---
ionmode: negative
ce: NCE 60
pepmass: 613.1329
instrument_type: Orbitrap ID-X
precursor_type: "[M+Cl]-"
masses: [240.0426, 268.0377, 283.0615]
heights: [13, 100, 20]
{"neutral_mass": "578.1636", "formula": "C27H30O14", "rdbe": "13", "groups": "phenol; alcohol; methoxy; glycoside; benzene ring", "smiles": "COc1cc2c(=O)c(-c3ccc(O)cc3)coc2cc1OC1OC(COC2OCC(O)C(O)C2O)C(O)C(O)C1O", "name": "6''-O-xylosyl-glycitin"}
